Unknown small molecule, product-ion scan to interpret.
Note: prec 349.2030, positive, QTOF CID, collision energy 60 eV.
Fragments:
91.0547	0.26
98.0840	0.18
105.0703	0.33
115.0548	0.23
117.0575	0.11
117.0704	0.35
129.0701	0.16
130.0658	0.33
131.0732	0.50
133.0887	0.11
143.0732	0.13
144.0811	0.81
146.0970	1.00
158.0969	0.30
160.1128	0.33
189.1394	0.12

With [M+H]+ as the ion type, we get M = 349.2030 - 1.0073 = 348.1957.
Elemental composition C21H24N4O (+2.0 ppm, RDBE 12), picked from 34 formulas within 10 ppm.
Fragments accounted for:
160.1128 C11H14N+, loss of C10H11N3O
146.0970 C10H12N+, loss of C11H13N3O
144.0811 C10H10N+, loss of C11H15N3O
131.0732 C9H9N+, loss of C12H16N3O
117.0704 C9H9+, loss of C12H16N4O
Pieces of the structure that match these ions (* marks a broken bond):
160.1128 *CCN(C)CC(*)c1ccccc1
146.0970 *CN(C)CC(*)c1ccccc1
144.0811 *CN(C)CC(*)c1ccccc1
131.0732 *C(CN(*)C)c1ccccc1
The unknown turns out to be 3-methyl-2-[(4-methyl-2-phenylpiperazin-1-yl)methyl]-3,4-dihydroquinazolin-4-one; its formula is C21H24N4O and its SMILES is CN1CCN(Cc2nc3ccccc3c(=O)n2C)C(c2ccccc2)C1.
